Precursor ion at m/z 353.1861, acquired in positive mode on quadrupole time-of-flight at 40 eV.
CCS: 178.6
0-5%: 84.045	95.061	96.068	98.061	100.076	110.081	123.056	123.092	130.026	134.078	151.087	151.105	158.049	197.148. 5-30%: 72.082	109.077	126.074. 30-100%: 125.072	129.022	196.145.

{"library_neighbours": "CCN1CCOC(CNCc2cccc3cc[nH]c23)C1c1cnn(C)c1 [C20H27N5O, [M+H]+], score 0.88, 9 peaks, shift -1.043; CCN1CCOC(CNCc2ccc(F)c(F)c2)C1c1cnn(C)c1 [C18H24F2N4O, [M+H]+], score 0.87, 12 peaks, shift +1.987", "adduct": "[M+H]+", "candidate_formulas": "C19H26F2N2S (+1.0 ppm), C16H25ClN6O (+2.8 ppm), C19H29O4P (-4.3 ppm), C14H29N2O6P (+7.1 ppm); 47 CHNOPSFCl formulas within 10 ppm", "formula": "C16H25ClN6O", "fragments": "196.145 C10H18N3O+; 129.022 C5H6ClN2+; 125.072 C6H9N2O+; 109.077 C6H9N2+; 95.061 C5H7N2+; 72.082 C4H10N+", "smiles": "CCN1CCOC(CNCc2c(Cl)cnn2C)C1c1cnn(C)c1"}
